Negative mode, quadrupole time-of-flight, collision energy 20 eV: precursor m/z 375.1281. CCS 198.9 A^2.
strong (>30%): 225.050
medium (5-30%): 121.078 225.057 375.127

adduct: [M-H]-
formula: C21H20N4OS
smiles: Cc1ccc(CNC(=O)c2cn(-c3ccccc3)nc2-c2cccs2)n1C
